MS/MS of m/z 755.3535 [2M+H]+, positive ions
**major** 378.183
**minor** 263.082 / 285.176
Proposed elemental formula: C22H23N3O3. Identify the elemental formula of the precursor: C44H47N6O6+. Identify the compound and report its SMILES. Cc1nc2ccccc2c(=O)n1-c1ccc(C(=O)N2CC(C)C(CO)C2)cc1. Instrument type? Bruker timsTOF Pro 2. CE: 40 eV. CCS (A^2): 279.3.
